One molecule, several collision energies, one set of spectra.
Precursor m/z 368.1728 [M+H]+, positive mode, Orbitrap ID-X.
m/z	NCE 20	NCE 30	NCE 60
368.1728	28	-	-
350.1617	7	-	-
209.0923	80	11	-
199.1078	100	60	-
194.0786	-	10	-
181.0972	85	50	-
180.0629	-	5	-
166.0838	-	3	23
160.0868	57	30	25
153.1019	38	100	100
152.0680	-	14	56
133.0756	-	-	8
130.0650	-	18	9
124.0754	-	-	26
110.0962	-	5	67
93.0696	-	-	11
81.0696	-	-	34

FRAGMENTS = 209.0923 C10H13N2O3+; 181.0972 C9H13N2O2+; 160.0868 C9H10N3+; 153.1019 C8H13N2O+; 124.0754 C7H10NO+; 110.0962 C7H12N+; 93.0696 C7H9+; 81.0696 C6H9+
FORMULA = C19H21N5O3
SMILES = O=C1N(CC(=O)Nc2cccc(-c3cn[nH]c3)c2)C(=O)NC12CCCCC2
